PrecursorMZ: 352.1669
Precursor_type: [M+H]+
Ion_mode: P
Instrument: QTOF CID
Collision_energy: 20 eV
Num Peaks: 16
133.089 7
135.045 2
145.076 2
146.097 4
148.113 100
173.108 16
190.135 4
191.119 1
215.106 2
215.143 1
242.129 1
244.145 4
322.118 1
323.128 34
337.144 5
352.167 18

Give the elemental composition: C20H21N3O3. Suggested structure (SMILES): CCc1cccc(C)c1NCc1noc(C2COc3ccccc3O2)n1.
